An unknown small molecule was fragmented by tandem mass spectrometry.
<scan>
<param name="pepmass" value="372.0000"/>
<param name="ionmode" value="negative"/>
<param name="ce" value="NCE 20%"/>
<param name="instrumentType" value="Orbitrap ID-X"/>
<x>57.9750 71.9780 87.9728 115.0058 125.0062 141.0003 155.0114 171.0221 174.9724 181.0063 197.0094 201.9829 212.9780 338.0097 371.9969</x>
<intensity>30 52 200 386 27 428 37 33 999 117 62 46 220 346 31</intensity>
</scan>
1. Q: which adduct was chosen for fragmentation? [M-H]-
2. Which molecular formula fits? C12H12ClN5O3S2
3. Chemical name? 4-chloro-1-methyl-N-{[2-(phenylsulfonyl)hydrazino]carbothioyl}-1H-pyrazole-5-carboxamide
4. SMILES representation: Cn1ncc(Cl)c1C(=O)NC(=S)NNS(=O)(=O)c1ccccc1
